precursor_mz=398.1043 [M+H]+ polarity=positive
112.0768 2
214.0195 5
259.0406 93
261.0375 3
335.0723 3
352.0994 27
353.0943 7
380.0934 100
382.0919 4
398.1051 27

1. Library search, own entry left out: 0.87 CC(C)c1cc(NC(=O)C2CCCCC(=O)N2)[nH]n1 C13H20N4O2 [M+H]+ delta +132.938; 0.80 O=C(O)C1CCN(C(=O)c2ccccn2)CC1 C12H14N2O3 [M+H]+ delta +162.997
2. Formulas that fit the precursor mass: C11H21Cl2N9OS (+0.9 ppm), C18H21Cl2N3O3 (+2.6 ppm), C25H19NS2 (+2.9 ppm), C19H13F2N5O3 (-4.1 ppm), C17H12FN7O4 (+8.9 ppm); 175 CHNOPSFCl formulas within 10 ppm
3. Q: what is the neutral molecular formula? C18H21Cl2N3O3
4. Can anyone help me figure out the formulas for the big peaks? 380.0934 C18H20Cl2N3O2+, 352.0994 C17H20Cl2N3O+, 335.0723 C17H17Cl2N2O+, 259.0406 C11H13Cl2N2O+, 214.0195 C10H10Cl2N+
5. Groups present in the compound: amide; lactam; benzene ring; aryl chloride
6. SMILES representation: O=C1CCCCC(C(=O)NC2CCCN(c3ccc(Cl)cc3Cl)C2=O)N1
7. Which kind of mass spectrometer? Bruker timsTOF Pro 2
8. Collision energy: 20 eV
9. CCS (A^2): 192.7
